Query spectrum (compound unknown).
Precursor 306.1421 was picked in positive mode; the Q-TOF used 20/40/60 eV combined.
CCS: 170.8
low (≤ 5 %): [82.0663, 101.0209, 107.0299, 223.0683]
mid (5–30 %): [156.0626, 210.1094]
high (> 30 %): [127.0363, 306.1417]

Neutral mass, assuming [M+H]+: 306.1421 - 1.0073 = 305.1348 Da.
formula_candidates=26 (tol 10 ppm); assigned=C16H17F2N3O; error=+2.8 ppm; rdbe=9
Fragment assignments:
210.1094 C12H14F2N+, loss of C4H4N2O
156.0626 C8H8F2N+, loss of C8H10N2O
127.0363 C7H5F2+, loss of C9H13N3O
Matched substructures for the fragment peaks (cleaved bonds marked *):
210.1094 *C1CCN(Cc2c(F)cccc2F)CC1
127.0363 *Cc1c(F)cccc1F
Matched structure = 2-({1-[(2,6-difluorophenyl)methyl]piperidin-4-yl}oxy)pyrazine, C16H17F2N3O, c1ccc(F)c(CN2CCC(Oc3cnccn3)CC2)c1F
